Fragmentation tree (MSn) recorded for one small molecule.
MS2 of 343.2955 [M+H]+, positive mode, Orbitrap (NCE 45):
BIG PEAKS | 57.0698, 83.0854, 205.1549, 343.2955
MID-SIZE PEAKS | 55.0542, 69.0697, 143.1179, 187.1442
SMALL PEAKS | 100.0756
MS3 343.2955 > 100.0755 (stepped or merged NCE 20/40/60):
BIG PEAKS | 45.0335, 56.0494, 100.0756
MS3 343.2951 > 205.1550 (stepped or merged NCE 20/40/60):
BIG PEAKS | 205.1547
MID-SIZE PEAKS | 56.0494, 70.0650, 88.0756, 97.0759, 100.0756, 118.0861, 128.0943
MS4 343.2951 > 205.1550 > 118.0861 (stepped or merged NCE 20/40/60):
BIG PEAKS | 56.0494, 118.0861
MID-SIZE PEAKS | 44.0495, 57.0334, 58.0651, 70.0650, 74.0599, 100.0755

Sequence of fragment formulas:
C19H39N2O3+ -(C14H29NO2)-> C5H10NO+
C19H39N2O3+ -(C10H18)-> C9H21N2O3+ -(C4H9NO)-> C5H12NO2+
Formula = C19H38N2O3
Smiles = OC(COC1CCC(C(C)(C)C)CC1)CN1CCN(CCO)CC1
